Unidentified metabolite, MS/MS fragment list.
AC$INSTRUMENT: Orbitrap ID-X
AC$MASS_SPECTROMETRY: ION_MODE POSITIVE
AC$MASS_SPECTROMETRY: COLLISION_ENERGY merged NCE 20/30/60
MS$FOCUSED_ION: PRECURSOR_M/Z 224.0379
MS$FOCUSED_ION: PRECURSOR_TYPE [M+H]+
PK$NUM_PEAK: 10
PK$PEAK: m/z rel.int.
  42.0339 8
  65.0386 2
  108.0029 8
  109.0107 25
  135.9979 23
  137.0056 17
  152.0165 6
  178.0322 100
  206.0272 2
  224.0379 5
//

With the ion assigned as [M+H]+, the free molecule has mass 224.0379 - 1.0073 = 223.0306.
5 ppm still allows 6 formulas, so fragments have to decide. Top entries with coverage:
C8H3F2N5O +0.3 ppm, 7%
C10H9NO3S +1.4 ppm, 100%
C8H11F2NS2 +2.4 ppm, 23%
C10H7ClFN3 -2.8 ppm, 5%
C7H10FNO4S -3.7 ppm, 23%
C10H9NO3S accounts for m/z 178.0322 as C9H8NOS+, something the runner-up C8H11F2NS2 cannot do.
Fragments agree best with C10H9NO3S, which has 7 rings plus double bonds and a +1.4 ppm error.
Fragment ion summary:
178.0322 C9H8NOS+, loss of formic acid (or H2O + CO) (CH2O2)
152.0165 C7H6NOS+, loss of C3H4O2
Fragment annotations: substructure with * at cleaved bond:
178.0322 *C(C)n1sc2ccccc2c1=O
152.0165 *n1sc2ccccc2c1=O
The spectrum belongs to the C10H9NO3S compound s1c2ccccc2c(=O)n1C(C)C(=O)O.
Other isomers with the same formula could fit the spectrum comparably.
